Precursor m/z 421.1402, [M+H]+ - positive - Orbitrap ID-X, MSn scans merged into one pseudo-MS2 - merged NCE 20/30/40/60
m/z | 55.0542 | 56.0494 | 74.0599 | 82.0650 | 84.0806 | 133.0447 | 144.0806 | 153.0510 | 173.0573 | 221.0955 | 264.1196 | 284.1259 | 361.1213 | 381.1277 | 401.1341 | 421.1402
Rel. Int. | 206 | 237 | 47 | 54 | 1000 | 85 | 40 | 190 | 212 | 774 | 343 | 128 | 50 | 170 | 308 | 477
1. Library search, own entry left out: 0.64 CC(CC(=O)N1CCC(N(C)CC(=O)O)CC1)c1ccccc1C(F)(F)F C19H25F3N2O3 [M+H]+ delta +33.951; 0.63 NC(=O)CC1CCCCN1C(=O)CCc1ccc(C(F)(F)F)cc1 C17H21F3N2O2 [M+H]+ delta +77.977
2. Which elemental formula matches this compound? C18H23F3N2O4S
3. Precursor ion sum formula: C18H24F3N2O4S+
4. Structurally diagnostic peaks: 84.0806 = tetrahydropyridinium (piperidine type)
5. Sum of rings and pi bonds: 7
6. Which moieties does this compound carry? amide, sulfone, benzene ring, piperidine, trifluoromethyl
7. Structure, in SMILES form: CNC(=O)CS(=O)(=O)C1CCN(C(=O)CCc2ccc(C(F)(F)F)cc2)CC1
